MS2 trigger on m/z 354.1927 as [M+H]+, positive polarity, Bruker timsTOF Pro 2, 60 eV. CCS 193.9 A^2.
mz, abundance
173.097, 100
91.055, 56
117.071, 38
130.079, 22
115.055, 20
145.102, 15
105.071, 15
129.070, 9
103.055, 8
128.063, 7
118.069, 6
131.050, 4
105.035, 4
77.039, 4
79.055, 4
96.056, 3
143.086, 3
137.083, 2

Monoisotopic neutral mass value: 353.1852
Candidate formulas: C19H23N5O2 (+0.7 ppm), C16H24FN5O3 (-2.5 ppm), C14H23F4N5O (+4.4 ppm), C15H31NO6S (-5.1 ppm); 33 CHNOPSFCl formulas within 10 ppm
Molecular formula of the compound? C19H23N5O2
Characteristic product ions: 105.035 = benzoyl; 91.055 = benzyl/tropylium
Which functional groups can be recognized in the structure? amide, benzene ring
Give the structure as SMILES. Cc1nnc2n1CC(C(N)=O)N(C(=O)c1ccc(C3CCCC3)cc1)C2
